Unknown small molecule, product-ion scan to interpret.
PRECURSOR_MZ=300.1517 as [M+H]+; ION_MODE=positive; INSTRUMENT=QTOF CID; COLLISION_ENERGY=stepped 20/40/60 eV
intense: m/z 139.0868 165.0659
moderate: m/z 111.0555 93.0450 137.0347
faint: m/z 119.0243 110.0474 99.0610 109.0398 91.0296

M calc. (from [M+H]+): 300.1517 - 1.0073 = 299.1444 Da
10 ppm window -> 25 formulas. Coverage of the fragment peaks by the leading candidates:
C14H19F2N3O2 -0.4 ppm, 100%
C9H17N9O3 -3.4 ppm, 99%
C12H24F2NO3P -5.9 ppm, 100%
C12H27ClNO3P +9.1 ppm, 99%
C12H21N5O2S +9.5 ppm, 99%
Candidate C14H19F2N3O2 preferred (-0.4 ppm, RDBE 6); candidates such as C12H24F2NO3P achieve the same coverage only with more heteroatom kinds.
Explained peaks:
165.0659 C8H9N2O2+, loss of C6H11F2N
139.0868 C7H11N2O+, loss of C7H9F2NO
137.0347 C6H5N2O2+, loss of C8H15F2N
119.0243 C6H3N2O+, loss of C8H17F2NO
111.0555 C5H7N2O+, loss of C9H13F2NO
110.0474 C5H6N2O+, loss of C9H14F2NO
93.0450 C5H5N2+, loss of C9H15F2NO2
Cleavage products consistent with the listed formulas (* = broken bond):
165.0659 *C(=O)Nc1cccn(CC)c1=O
139.0868 *Nc1cccn(CC)c1=O
137.0347 *C(=O)Nc1cccn(*)c1=O
119.0243 *Cn1cccc(N*)c1=O
Identified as 1-(3,3-difluorocyclohexyl)-3-(1-ethyl-2-oxo-1,2-dihydropyridin-3-yl)urea (C14H19F2N3O2); SMILES: CCn1cccc(NC(=O)NC2CCCC(F)(F)C2)c1=O
